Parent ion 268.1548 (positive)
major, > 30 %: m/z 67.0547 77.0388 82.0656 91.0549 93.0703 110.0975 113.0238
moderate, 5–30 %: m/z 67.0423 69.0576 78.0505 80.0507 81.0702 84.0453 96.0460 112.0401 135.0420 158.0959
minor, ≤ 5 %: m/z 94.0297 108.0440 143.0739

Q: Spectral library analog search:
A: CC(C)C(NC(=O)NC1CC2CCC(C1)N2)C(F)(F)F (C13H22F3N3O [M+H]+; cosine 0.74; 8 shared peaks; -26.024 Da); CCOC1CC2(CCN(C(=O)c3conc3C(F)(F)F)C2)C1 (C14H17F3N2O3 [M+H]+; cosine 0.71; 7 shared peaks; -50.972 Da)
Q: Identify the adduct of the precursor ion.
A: [M+H]+
Q: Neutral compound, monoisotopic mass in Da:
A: 267.1471
Q: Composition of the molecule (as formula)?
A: C14H21NO4
Q: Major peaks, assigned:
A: 113.0238 C5H5O3+; 93.0703 C7H9+; 91.0549 C7H7+
Q: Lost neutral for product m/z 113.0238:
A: C9H17NO
Q: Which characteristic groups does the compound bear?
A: carboxylic acid; amide
Q: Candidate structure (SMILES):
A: CCOC1CC(NC(=O)C2CC2C(=O)O)C12CCC2
Q: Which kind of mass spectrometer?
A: Bruker timsTOF Pro 2
Q: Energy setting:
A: 40 eV
Q: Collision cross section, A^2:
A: 163.3
